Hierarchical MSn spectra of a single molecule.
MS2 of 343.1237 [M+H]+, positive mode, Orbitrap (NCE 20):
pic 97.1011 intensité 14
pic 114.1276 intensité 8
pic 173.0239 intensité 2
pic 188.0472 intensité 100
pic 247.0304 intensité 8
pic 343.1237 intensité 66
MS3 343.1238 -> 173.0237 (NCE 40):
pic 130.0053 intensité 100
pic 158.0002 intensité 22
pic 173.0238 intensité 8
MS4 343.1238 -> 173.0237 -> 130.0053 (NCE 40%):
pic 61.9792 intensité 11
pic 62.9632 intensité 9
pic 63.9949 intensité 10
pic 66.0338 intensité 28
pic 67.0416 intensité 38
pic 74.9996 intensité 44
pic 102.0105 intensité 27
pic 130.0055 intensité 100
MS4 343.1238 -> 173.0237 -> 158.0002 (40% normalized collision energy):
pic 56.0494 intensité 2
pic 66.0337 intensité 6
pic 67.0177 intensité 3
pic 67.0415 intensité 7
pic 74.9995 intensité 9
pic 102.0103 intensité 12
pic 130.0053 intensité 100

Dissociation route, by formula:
C16H24ClN2O2S+ -(C9H16NS)-> C7H8ClNO2+ -(C2H3O)-> C5H5ClNO+
C16H24ClN2O2S+ -(C9H16NS)-> C7H8ClNO2+ -(CH3)-> C6H5ClNO2+
{"formula": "C16H23ClN2O2S", "smiles": "COc1cc(NC(=S)NC2CCCCCC2)c(OC)cc1Cl"}
